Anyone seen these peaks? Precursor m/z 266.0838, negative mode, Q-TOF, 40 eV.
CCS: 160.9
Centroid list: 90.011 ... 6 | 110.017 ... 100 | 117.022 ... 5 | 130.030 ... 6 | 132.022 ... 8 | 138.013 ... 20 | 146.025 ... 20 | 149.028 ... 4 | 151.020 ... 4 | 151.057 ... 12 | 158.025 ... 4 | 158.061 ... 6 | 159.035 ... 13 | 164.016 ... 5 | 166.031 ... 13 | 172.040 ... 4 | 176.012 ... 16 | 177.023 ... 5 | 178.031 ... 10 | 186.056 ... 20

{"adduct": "[M-H]-", "candidate_formulas": "C13H14FNO4 (+1.5 ppm), C11H19F2NS2 (-6.1 ppm), C8H14F5NO3 (+6.3 ppm), C14H15F2NS (+6.6 ppm), C10H14N5O2P (+9.6 ppm); 20 CHNOPSFCl formulas within 10 ppm", "formula": "C13H14FNO4", "smiles": "O(C)C(=O)CN(C(=O)c1ccc(O)cc1F)C1CC1", "name": "methyl 2-[N-cyclopropyl-1-(2-fluoro-4-hydroxyphenyl)formamido]acetate"}
